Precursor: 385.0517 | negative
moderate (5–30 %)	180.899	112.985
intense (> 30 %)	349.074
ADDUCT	[M+Cl]-
CANDIDATE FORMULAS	C20H15ClN2O2 (+0.3 ppm), C12H17Cl2FN6O (-0.6 ppm), C11H16F5N2O3P (+1.2 ppm), C9H21F2N4O2PS2 (+3.2 ppm); 59 CHNOPSFCl formulas within 5 ppm
FORMULA	C20H15ClN2O2
RDBE	14
SMILES	Cc1cc(Cl)ccc1NC(=O)CN1C(=O)c2cccc3cccc1c23
NAME	N-(4-chloro-2-methylphenyl)-2-(2-oxobenzo[cd]indol-1(2H)-yl)acetamide
INSTRUMENT	Orbitrap ID-X
COLLISION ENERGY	NCE 20%
